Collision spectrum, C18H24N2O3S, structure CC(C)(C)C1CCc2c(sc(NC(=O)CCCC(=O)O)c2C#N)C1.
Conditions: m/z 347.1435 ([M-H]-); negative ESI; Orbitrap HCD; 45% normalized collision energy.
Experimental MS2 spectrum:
206.0998  100; 69.0340  27; 233.1108  15
149.0296  13; 113.0238  11; 133.0401  4
